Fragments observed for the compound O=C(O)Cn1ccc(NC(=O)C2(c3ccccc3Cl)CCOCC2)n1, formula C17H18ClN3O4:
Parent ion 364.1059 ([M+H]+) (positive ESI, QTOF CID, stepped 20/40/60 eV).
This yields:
tall (over 30%) | 125.0158 [C7H6Cl+], 195.0580 [C11H12ClO+]
medium (5 to 30%) | 130.0781 [C10H10+], 139.0314 [C8H8Cl+], 142.0617 [C5H8N3O2+], 142.0780 [C11H10+], 151.0315 [C9H8Cl+], 165.0472 [C10H10Cl+], 177.0471 [C11H10Cl+], 291.1378, 364.1065 [C17H19ClN3O4+]
Ion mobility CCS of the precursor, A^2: 184.7
